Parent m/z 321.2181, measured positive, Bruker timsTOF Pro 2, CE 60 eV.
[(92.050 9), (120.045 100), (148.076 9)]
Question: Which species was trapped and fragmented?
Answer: [M+H]+
Question: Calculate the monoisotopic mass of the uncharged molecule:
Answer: 320.2100
Question: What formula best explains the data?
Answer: C18H28N2O3
Question: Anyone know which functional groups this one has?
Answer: amide; alcohol
Question: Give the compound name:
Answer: 2-cyclobutyl-N-[2-(4-hydroxyoxan-4-yl)-2-methylpropyl]-1H-pyrrole-3-carboxamide
Question: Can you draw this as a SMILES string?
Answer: CC(C)(CNC(=O)c1cc[nH]c1C1CCC1)C1(O)CCOCC1
